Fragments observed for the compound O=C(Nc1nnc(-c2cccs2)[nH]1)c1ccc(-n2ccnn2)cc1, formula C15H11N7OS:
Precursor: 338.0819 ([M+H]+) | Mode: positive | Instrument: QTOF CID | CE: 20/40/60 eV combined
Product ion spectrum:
75.023 137
76.031 64
89.039 403
104.026 200
116.050 386
144.045 999
172.051 341
338.081 59
